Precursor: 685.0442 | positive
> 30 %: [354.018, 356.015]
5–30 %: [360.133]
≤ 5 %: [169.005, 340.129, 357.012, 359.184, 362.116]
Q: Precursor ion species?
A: [2M+Na]+
Q: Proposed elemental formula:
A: C13H14ClNO5S
Q: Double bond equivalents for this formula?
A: 7
Q: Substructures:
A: carboxylic acid; ester; amide; methoxy; thiophene; aryl chloride
Q: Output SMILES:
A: COC(=O)C(NC(=O)c1ccc(Cl)s1)C1CC(C(=O)O)C1
Q: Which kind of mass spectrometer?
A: Bruker timsTOF Pro 2
Q: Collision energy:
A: stepped 20/40/60 eV
Q: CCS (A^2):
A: 255.8
